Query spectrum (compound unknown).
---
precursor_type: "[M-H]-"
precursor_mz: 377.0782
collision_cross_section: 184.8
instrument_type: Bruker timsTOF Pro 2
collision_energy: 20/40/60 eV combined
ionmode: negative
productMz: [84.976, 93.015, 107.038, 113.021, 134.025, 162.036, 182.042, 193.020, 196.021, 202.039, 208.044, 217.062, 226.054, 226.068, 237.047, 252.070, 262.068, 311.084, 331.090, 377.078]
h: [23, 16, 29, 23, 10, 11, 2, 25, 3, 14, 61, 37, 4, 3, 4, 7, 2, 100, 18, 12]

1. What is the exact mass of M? 378.0850
2. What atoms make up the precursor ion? C18H15F2N2O3S-
3. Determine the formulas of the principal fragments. 311.084 C17H12FN2O3-, 217.062 C11H9N2O3-, 208.044 C10H10NO2S-, 113.021 C6H3F2-, 84.976 C3HOS-
4. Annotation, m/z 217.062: C11H9N2O3-
5. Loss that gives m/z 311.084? CH3FS
6. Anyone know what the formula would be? C18H16F2N2O3S
7. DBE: 11
8. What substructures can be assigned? amide, methoxy, thioether, benzene ring, aryl fluoride
9. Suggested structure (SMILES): COc1ccc(NC(=O)C2CSCN2C(=O)c2cc(F)ccc2F)cc1
